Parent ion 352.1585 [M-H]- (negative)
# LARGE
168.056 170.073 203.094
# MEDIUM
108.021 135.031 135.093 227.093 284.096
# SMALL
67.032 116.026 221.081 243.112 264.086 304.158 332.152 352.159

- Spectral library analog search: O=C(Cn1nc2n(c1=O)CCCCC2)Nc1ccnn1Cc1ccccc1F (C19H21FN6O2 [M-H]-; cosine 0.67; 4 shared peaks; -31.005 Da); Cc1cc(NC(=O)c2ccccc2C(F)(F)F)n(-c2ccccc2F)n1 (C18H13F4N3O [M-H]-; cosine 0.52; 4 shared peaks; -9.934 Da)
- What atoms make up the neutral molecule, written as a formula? C19H20FN5O
- Report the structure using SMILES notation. C(c1ccccc1F)n1nccc1NC(=O)c1ccn(C2CCCC2)n1
- MS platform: Bruker timsTOF Pro 2
- Which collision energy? 40 eV
- Collision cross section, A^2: 190.4
